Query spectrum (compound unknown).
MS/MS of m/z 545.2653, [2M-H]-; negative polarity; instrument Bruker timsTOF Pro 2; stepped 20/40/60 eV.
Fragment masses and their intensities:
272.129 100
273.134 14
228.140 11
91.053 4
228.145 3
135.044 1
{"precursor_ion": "C32H37N2O6-", "fragments": "272.129 C16H18NO3-; 228.140 C15H18NO-", "formula": "C16H19NO3", "smiles": "C(CNC(=O)C1CC=CCC1)c1ccc(C(=O)O)cc1"}
